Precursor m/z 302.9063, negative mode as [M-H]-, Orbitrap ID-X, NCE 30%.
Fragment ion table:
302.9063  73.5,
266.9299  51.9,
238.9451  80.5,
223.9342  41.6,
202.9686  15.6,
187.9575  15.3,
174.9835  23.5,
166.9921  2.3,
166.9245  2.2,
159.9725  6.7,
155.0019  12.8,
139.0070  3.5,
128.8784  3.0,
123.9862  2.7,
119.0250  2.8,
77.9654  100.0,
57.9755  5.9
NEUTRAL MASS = 303.9146
PRECURSOR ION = C6H5Cl2N2O4S2-
FRAGMENTS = 266.9299 C6H4ClN2O4S2-; 223.9342 C6H4Cl2NO2S-; 187.9575 C6H3ClNO2S-; 77.9654 NO2S-
NEUTRAL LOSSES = ClH (hydrogen chloride) to 266.9299
FORMULA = C6H6Cl2N2O4S2
RDBE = 4
CLASS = Benzenesulfonamides
GROUPS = sulfonamide, benzene ring, aryl chloride
NAME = dichlorphenamide
SMILES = NS(=O)(=O)c1cc(Cl)c(Cl)c(S(N)(=O)=O)c1
